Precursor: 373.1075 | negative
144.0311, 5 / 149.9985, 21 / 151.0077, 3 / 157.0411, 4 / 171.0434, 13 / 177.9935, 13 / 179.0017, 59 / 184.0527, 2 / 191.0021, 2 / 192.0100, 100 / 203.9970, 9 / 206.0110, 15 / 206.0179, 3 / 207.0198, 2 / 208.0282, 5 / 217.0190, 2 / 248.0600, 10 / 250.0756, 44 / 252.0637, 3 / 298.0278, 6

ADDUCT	[M-H]-
FORMULA	C18H19ClN4O3
FRAGMENTS	250.0756 C12H13ClN3O-; 206.0110 C9H5ClN3O-; 179.0017 C8H4ClN2O-
SMILES	CCCN(Cc1nc2cc(Cl)ccc2c(=O)[nH]1)C(=O)c1c(C)noc1C
NAME	N-[(7-chloro-4-oxo-3,4-dihydroquinazolin-2-yl)methyl]-3,5-dimethyl-N-propyl-1,2-oxazole-4-carboxamide
INSTRUMENT	Bruker timsTOF Pro 2
COLLISION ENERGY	60 eV
CCS	187.8
